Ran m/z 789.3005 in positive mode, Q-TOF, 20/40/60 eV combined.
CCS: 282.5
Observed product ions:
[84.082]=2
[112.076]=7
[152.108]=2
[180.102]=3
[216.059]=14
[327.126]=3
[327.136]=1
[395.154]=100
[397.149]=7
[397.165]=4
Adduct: [2M+H]+
Neutral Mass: 394.1463
Formula: C21H22N4O2S
Precursor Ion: C42H45N8O4S2+
Fragments: 216.059 C11H10N3S+, 112.076 C6H10NO+
Smiles: O=C(Nc1ccc(-c2cn3ccsc3n2)cc1)C1CCN(C(=O)C2CC2)CC1
Name: 1-cyclopropanecarbonyl-N-(4-{imidazo[2,1-b][1,3]thiazol-6-yl}phenyl)piperidine-4-carboxamide
